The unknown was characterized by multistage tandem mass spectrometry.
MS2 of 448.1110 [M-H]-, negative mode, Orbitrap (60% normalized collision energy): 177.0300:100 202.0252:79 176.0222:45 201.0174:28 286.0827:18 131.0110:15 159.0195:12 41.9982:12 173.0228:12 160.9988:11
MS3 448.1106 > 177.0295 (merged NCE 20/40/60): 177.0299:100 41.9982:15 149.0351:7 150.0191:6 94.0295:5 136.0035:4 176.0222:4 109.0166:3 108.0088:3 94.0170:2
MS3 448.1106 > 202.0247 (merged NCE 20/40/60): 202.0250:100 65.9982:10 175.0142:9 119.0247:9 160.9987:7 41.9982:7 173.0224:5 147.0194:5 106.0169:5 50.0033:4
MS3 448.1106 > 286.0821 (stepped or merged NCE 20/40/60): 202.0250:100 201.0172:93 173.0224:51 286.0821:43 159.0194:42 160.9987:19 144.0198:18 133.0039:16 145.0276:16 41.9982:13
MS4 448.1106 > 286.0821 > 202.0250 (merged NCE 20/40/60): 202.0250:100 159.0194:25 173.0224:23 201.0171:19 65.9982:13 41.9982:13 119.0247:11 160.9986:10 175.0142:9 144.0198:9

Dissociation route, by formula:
C21H17F3N3O5- -(C13H12F3NO2)-> C8H5N2O3-
C21H17F3N3O5- -(C7H5F3O)-> C14H12N3O4- -(C5H8O)-> C9H4N3O3-
{"formula": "C21H18F3N3O5", "name": "Bictegravir", "smiles": "O=C(NCc1c(F)cc(F)cc1F)c1cn2c(c(O)c1=O)C(=O)N1C3CCC(C3)OC1C2"}
